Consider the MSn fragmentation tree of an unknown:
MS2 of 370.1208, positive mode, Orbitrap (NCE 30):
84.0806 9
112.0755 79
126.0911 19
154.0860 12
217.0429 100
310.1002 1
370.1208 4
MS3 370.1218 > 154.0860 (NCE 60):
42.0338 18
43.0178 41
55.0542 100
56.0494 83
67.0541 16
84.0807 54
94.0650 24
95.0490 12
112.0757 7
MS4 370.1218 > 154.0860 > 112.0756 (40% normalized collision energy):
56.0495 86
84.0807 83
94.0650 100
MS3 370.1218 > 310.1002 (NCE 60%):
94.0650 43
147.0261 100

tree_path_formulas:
C19H20N3O3S+ -(C11H8N2OS)-> C8H12NO2+ -(C2H2O)-> C6H10NO+
C19H20N3O3S+ -(C2H4O2)-> C17H16N3OS+
Question: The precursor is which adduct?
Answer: [M+H]+
Question: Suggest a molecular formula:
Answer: C19H19N3O3S
Question: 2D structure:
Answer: CC(=O)N1CCC(C(=O)Nc2nc(-c3cc4ccccc4o3)cs2)CC1
